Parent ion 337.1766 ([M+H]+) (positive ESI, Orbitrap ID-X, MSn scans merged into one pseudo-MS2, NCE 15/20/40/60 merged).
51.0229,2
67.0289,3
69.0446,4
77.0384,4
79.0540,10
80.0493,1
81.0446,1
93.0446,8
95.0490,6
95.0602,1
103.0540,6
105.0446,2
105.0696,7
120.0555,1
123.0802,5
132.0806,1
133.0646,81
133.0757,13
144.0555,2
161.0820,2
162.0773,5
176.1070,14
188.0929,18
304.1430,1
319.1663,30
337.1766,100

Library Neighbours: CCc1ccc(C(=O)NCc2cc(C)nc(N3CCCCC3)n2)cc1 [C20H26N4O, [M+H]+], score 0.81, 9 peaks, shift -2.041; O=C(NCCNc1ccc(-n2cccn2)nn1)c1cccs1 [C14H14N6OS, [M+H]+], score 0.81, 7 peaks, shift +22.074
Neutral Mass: 336.1699
Candidate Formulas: C14H25FN2O6 (-1.0 ppm), C16H30FO2PS (+1.5 ppm), C18H20N6O (-1.6 ppm); 20 CHNOPSFCl formulas within 5 ppm
Formula: C18H20N6O
Fragments: 319.1663 C18H19N6+, 188.0929 C9H10N5+, 176.1070 C11H14NO+, 133.0757 C8H9N2+, 133.0646 C9H9O+
Neutral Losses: H2O (water) to 319.1663
Groups: amide; benzene ring; pyrazole; pyrimidine
Smiles: CCc1ccc(C(=O)NCCNc2cc(-n3cccn3)ncn2)cc1
